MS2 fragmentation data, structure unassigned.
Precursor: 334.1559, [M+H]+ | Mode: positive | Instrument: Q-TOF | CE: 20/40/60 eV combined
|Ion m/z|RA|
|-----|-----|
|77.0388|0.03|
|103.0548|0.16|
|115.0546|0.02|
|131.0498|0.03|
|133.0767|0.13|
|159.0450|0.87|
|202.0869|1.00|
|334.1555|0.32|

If [M+H]+ is correct, the neutral compound is 334.1559 - 1.0073 = 333.1486 Da.
48 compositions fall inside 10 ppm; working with C20H19N3O2 (+2.7 ppm; RDBE 13).
Subformula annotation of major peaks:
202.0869 C12H12NO2+, loss of C8H8N2
159.0450 C10H7O2+, loss of C10H13N3
133.0767 C8H9N2+, loss of C12H11NO2
131.0498 C9H7O+, loss of C11H13N3O
103.0548 C8H7+, loss of C12H13N3O2
77.0388 C6H5+, loss of C14H15N3O2; phenyl
Cleaved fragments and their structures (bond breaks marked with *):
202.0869 *CCNC(=O)c1oc2ccccc2c1C
159.0450 *C(=O)c1oc2ccccc2c1C
133.0767 *n1c(C)nc2ccccc21
131.0498 *c1oc2ccccc2c1C
These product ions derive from c1(C(=O)NCCn2c(C)nc3ccccc32)oc2ccccc2c1C, molecular formula C20H19N3O2.
